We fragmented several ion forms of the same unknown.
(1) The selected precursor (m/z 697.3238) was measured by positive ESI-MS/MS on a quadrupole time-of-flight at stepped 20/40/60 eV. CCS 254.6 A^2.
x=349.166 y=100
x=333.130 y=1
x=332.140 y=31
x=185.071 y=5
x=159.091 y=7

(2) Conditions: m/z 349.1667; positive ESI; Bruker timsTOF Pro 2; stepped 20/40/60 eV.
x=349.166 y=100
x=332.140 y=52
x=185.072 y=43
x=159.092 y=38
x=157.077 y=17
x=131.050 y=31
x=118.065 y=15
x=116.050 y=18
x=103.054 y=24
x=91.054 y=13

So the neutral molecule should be 348.1583 from 697.3238 as [2M+H]+; 348.1594 from 349.1667 as [M+H]+.
1. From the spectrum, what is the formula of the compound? C20H20N4O2
2. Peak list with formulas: from the [2M+H]+ precursor, 349.166 C20H21N4O2+, 332.140 C20H18N3O2+, 185.071 C11H9N2O+, 159.091 C10H11N2+
3. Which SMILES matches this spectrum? Cc1ncc(C(=O)NCCc2cccc(C(N)=O)c2)n1-c1ccccc1
